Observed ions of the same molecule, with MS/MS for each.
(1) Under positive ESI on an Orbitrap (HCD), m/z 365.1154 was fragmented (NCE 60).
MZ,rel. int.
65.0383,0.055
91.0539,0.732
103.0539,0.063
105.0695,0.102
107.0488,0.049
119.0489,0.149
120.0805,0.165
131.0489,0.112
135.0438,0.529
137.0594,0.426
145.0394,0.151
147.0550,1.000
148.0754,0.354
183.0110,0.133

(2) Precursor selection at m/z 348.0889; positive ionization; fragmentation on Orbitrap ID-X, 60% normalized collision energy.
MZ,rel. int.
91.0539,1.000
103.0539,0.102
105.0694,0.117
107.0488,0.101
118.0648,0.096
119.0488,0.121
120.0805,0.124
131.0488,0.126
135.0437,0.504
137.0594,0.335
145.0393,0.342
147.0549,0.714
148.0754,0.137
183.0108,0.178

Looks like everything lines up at 347.0816 from 365.1154 as [M+NH4]+; 347.0816 from 348.0889 as [M+H]+ neutral.
formula: C17H17NO5S
fragments: from the [M+H]+ precursor, 183.0108 C8H7O3S+; 148.0754 C9H10NO+; 137.0594 C8H9O2+; 135.0437 C8H7O2+; 91.0539 C7H7+
smiles: O=C(O)c1cccc(CCNS(=O)(=O)c2ccc3c(c2)CCO3)c1
